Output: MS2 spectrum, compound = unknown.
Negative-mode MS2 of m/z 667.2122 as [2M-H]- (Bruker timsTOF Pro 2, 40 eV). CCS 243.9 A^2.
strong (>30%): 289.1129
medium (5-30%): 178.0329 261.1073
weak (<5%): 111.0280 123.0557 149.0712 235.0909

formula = C15H18N4O3S
smiles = CCc1ccsc1C(=O)N1CCCC(n2cc(C(=O)O)nn2)C1
